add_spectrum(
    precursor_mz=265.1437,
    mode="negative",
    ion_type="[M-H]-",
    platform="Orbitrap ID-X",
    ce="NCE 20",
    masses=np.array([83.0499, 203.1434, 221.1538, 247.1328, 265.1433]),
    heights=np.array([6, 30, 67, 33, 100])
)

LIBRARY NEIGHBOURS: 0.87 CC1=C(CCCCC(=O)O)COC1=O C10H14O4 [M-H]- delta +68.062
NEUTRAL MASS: 266.1518
FORMULA: C15H22O4
FRAGMENTS: 247.1328 C15H19O3-, 221.1538 C14H21O2-, 203.1434 C14H19O-
SMILES: C1CCC2C(O)C3(O)OC(=O)C(C)=C3CC2(C)C1C
NAME: (4aR,5S)-9,9a-dihydroxy-3,4a,5-trimethyl-5,6,7,8,8a,9-hexahydro-4H-benzo[f][1]benzofuran-2-one
